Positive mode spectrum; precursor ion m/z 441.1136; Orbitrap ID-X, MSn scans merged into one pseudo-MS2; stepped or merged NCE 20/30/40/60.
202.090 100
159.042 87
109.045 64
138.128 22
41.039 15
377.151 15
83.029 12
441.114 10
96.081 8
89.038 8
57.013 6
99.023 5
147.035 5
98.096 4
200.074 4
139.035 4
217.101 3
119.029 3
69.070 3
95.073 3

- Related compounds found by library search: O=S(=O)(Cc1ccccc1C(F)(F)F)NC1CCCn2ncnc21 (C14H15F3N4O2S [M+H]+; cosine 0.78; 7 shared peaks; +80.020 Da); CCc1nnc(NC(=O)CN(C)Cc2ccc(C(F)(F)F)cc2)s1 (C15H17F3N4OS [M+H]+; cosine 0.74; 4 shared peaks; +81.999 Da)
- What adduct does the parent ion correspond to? [M+H]+
- Computed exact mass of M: 440.1051
- Formulas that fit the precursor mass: C17H27Cl2F4O2P (+0.3 ppm), C17H23F3N2O4S2 (+2.7 ppm), C17H19Cl2FN8O (+4.6 ppm); 149 CHNOPSFCl formulas within 5 ppm
- Formula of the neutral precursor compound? C17H23F3N2O4S2
- The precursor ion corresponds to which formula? C17H24F3N2O4S2+
- Annotate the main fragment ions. 202.090 C9H16NO2S+, 159.042 C8H6F3+, 109.045 C7H6F+
- Which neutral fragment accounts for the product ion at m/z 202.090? C8H8F3NO2S
- Anyone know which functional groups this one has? sulfonamide, benzene ring, piperidine, trifluoromethyl
- Translate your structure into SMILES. O=S(=O)(Cc1ccc(C(F)(F)F)cc1)NCC1CCN(S(=O)(=O)C2CC2)CC1
